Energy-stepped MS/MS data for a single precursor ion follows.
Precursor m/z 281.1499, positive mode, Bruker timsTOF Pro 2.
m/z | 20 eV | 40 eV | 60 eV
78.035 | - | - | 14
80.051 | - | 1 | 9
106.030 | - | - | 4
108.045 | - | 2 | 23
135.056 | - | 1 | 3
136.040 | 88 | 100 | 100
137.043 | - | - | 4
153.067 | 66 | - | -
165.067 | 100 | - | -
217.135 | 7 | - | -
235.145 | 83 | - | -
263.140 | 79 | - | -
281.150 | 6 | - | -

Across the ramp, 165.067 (C8H9N2O2+) is the base peak at the low end and 136.040 (C7H6NO2+) at the high end.
ADDUCT	[M+H]+
FRAGMENTS	263.140 C14H19N2O3+, 235.145 C13H19N2O2+, 165.067 C8H9N2O2+, 153.067 C7H9N2O2+, 136.040 C7H6NO2+, 108.045 C6H6NO+, 78.035 C5H4N+
FORMULA	C14H20N2O4
SMILES	CCC(CC)(CNC(=O)c1cccn(C)c1=O)C(=O)O
